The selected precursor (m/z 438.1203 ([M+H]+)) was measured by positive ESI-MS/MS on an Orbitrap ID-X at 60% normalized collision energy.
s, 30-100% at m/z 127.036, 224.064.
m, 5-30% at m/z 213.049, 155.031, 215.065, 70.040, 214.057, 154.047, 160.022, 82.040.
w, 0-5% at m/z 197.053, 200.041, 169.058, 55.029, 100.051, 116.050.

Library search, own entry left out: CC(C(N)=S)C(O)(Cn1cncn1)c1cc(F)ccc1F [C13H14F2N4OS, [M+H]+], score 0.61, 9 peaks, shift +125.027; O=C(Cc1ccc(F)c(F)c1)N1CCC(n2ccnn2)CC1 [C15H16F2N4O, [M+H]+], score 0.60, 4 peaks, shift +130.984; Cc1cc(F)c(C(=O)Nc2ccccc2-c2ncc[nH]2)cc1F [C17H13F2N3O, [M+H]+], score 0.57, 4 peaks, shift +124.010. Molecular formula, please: C22H17F2N5OS. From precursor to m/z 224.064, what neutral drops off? C12H10N2S. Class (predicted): Benzene and substituted derivatives / Phenylpropanes. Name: Ravuconazole. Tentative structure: CC(c1nc(-c2ccc(C#N)cc2)cs1)C(O)(Cn1cncn1)c1ccc(F)cc1F.
